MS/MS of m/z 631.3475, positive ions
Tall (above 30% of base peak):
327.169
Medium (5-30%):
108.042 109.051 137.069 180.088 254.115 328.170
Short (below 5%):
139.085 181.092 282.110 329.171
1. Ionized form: [2M+Na]+
2. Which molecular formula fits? C17H24N2O3
3. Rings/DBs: 7
4. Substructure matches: amide, benzene ring
5. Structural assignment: CC(NC(=O)COc1cccc2c1CCCC2)C(=O)N(C)C
6. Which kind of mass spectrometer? Bruker timsTOF Pro 2
7. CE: 60 eV
8. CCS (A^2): 258.6
